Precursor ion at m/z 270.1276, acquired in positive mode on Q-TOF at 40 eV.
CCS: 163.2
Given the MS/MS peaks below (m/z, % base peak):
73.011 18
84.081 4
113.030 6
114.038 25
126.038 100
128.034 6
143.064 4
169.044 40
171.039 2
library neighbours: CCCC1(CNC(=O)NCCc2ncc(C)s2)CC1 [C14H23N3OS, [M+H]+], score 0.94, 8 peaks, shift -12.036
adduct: [M+H]+
formula: C12H19N3O2S
groups: alcohol; urea; thiazole
smiles: Cc1cnc(CCNC(=O)NCC(O)C2CC2)s1
